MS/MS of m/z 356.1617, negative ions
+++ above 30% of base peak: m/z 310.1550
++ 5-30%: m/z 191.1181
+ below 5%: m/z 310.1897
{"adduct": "[M+HCOO]-", "formula": "C18H21N3O2", "precursor_ion": "C19H22N3O4-", "smiles": "CC(C)(C)N(NC(=O)Nc1ccccc1)C(=O)c1ccccc1", "instrument": "Orbitrap ID-X", "collision_energy": "NCE 15%"}
